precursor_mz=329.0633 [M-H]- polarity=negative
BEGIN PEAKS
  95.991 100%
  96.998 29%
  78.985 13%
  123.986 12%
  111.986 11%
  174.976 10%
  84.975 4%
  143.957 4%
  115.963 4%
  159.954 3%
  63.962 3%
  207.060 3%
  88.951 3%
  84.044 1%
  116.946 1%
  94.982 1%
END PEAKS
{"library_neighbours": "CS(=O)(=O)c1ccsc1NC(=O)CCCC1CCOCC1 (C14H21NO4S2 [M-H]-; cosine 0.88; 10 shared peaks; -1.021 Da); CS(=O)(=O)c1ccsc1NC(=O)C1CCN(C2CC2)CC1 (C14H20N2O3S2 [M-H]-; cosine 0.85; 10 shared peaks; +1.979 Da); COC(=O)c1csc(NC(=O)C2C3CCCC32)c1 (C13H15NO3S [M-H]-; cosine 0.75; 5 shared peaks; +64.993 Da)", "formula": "C13H18N2O4S2", "smiles": "CCC(C(=O)Nc1sccc1S(C)(=O)=O)N1CCCC1=O", "instrument": "Bruker timsTOF Pro 2", "collision_energy": "60 eV", "ccs": "180.2"}
